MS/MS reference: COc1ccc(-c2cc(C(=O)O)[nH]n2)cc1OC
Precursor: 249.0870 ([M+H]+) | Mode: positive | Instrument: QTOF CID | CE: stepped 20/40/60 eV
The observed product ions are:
m/z  int [%]
78.0463  2.6
89.0391  2.1
104.0497  4.4
105.0591  2.7
106.0418  2.3
115.0420  6.7
130.0298  6.7
132.0446  15.3
132.0692  2.2
133.0526  6.9
160.0392  3.2
161.0477  8.2
176.0715  32.8
231.0771  100.0
249.0884  3.0
